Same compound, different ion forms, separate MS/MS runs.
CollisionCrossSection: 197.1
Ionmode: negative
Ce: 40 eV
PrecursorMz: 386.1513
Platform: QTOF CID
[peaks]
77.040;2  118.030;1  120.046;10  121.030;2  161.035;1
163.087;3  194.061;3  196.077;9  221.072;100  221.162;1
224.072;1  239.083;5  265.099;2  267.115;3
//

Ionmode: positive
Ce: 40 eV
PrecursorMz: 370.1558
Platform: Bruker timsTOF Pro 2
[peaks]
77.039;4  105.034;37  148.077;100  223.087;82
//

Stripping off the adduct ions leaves 387.1586 from 386.1513 as [M-H]-, 387.1591 from 370.1558 as [M+H-H2O]+.
formula	C23H21N3O3
fragments	from the [M+H-H2O]+ precursor, 223.087 C14H11N2O+, 148.077 C9H10NO+, 105.034 C7H5O+, 77.039 C6H5+
smiles	O=C(NCCNC(=O)c1ccccc1NC(=O)c1ccccc1)c1ccccc1
